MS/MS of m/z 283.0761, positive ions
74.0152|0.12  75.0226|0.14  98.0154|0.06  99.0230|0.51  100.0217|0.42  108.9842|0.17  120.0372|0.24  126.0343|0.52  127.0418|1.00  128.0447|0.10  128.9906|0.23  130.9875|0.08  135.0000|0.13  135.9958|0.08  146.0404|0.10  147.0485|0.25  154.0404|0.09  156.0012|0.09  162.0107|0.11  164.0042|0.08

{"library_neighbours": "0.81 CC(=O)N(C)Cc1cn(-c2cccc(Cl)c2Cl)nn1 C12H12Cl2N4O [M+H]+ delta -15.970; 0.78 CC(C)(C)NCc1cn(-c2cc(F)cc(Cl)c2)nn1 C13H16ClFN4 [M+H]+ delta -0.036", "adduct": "[M+H]+", "candidate_formulas": "C12H12ClFN4O (+1.6 ppm), C14H12F2O4 (-5.5 ppm), C7H15ClN6O2S (+8.0 ppm); 44 CHNOPSFCl formulas within 10 ppm", "formula": "C12H12ClFN4O", "smiles": "CC(=O)N(C)Cc1cn(-c2ccc(Cl)cc2F)nn1", "instrument": "Bruker timsTOF Pro 2", "collision_energy": "60 eV", "ccs": "159.8"}
